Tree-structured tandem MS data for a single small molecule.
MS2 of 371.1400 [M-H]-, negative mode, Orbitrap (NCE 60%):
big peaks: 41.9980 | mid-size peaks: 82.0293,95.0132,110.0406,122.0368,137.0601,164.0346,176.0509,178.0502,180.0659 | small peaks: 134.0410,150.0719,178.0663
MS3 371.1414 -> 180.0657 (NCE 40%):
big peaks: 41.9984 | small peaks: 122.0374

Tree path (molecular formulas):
C20H20FN2O4- -(C11H10FNO)-> C9H10NO3-
Formula: C20H21FN2O4
Smiles: c1(C(=O)NCC2CC(=O)N(c3ccc(F)cc3)C2)cc(OC)cc(OC)c1
